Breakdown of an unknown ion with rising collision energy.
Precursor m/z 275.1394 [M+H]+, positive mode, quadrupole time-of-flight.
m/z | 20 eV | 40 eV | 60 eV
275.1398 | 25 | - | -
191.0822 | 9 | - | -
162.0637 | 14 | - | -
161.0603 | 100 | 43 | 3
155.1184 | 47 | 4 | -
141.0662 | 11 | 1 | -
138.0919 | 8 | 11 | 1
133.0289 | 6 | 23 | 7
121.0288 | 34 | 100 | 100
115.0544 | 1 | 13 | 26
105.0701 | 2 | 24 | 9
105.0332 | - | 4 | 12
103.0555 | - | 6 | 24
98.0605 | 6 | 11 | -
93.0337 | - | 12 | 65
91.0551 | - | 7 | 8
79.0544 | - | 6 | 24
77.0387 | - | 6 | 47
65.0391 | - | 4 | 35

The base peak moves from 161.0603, C10H9O2+, at the lowest energy to 121.0288, C7H5O2+, at the highest.
{"fragments": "161.0603 C10H9O2+, 141.0662 C6H9N2O2+, 138.0919 C8H12NO+, 133.0289 C8H5O2+, 121.0288 C7H5O2+, 115.0544 C9H7+, 105.0701 C8H9+, 105.0332 C7H5O+", "formula": "C15H18N2O3", "smiles": "C=CCOc1ccccc1C(=O)NCC1CCC(=O)N1"}
